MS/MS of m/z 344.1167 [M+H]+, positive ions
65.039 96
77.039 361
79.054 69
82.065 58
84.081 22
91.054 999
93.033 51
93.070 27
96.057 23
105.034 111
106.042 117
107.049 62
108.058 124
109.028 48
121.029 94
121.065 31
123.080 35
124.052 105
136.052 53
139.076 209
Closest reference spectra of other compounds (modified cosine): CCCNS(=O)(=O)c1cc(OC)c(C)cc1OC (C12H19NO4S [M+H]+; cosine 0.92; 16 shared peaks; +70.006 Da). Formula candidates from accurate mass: C15H21NO6S (+1.4 ppm), C11H12F3N9O (-6.6 ppm), C19H13N5O2 (+7.3 ppm), C15H19ClF5N (-9.3 ppm), C8H22ClN9S2 (-9.9 ppm); 70 CHNOPSFCl formulas within 10 ppm. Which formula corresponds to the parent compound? C15H21NO6S. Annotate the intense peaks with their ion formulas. 139.076 C8H11O2+, 108.058 C7H8O+, 106.042 C7H6O+, 91.054 C7H7+, 77.039 C6H5+. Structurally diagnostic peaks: 77.039 = phenyl. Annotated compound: 1-(2,5-dimethoxy-4-methylbenzenesulfonyl)piperidine-4-carboxylic acid. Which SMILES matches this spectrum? COc1cc(S(=O)(=O)N2CCC(C(=O)O)CC2)c(OC)cc1C. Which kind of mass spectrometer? Bruker timsTOF Pro 2. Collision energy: 60 eV. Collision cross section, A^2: 174.9.
